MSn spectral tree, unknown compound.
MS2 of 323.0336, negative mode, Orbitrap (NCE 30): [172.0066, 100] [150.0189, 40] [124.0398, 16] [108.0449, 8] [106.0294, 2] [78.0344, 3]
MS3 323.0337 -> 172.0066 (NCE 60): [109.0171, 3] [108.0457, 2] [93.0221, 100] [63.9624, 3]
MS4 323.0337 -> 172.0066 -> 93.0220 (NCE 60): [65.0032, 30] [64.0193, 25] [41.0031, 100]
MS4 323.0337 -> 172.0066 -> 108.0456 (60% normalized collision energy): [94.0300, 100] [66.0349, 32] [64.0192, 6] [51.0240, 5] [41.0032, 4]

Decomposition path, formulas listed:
C13H11N2O6S- -(C7H5NO3)-> C6H6NO3S- -(CH3O2S)-> C5H3NO-
C13H11N2O6S- -(C7H5NO3)-> C6H6NO3S- -(O2S)-> C6H6NO-
{"adduct": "[M-H]-", "formula": "C13H12N2O6S", "smiles": "c1ncc(OC)cc1S(=O)(=O)Nc1ccc(C(=O)O)cc1O"}
